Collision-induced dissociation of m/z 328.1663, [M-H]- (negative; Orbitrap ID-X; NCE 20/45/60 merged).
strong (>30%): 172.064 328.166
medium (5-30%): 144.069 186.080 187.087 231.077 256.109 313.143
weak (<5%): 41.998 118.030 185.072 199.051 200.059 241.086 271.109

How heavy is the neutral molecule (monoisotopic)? 329.1739. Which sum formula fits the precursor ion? C18H22N3O3-. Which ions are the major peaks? 313.143 C17H19N3O3-; 256.109 C14H14N3O2-; 187.087 C11H11N2O-; 186.080 C11H10N2O-; 172.064 C10H8N2O-; 144.069 C9H8N2-. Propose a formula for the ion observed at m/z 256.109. C14H14N3O2-. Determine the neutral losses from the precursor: CH3 (a methyl radical) to 313.143. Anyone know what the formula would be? C18H23N3O3. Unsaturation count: 9. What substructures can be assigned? amide; methoxy; benzene ring; morpholine; imidazole. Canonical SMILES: COc1cccc(-c2nc(C(=O)N3CCOCC3(C)C)c(C)[nH]2)c1.
